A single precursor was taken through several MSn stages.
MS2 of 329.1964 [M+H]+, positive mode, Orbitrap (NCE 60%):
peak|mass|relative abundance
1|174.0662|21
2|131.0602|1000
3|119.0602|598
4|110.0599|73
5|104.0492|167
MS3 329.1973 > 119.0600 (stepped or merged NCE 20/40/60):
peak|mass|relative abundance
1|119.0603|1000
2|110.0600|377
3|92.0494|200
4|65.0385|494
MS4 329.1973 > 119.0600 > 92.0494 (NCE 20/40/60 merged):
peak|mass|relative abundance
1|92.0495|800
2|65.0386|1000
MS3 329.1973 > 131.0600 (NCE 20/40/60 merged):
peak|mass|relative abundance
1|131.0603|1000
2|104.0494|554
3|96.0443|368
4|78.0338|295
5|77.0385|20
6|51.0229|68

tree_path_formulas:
C18H25N4O2+ -(C11H18N2O2)-> C7H7N2+ -(CHN)-> C6H6N+
C18H25N4O2+ -(C10H18N2O2)-> C8H7N2+
1. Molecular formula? C18H24N4O2
2. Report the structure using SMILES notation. O=C(NCc1cnn2ccccc12)NC1CCOC2(CCCC2)C1
